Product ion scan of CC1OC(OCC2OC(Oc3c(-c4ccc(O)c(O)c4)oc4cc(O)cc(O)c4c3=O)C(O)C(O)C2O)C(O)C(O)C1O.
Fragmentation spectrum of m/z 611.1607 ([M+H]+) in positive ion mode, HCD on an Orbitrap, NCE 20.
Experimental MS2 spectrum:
303.0498 100 C15H11O7+
85.0279 11 C4H5O2+
129.0541 8 C6H9O3+
71.0486 6 C4H7O+
288.0969 3
145.0492 2 C6H9O4+
